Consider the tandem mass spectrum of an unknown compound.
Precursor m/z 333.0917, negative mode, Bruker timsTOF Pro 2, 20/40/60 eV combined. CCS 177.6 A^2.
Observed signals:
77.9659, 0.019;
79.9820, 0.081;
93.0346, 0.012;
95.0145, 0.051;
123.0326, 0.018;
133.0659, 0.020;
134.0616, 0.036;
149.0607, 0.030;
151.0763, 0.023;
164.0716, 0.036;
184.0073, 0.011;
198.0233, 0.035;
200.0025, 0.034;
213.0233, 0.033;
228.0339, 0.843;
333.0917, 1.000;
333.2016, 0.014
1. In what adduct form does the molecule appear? [M-H]-
2. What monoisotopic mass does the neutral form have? 334.0987
3. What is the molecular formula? C16H18N2O4S
4. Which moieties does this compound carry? sulfonamide; benzene ring; pyridine
5. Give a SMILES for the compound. Cc1cnccc1CNS(=O)(=O)c1ccc2c(c1)OCCCO2
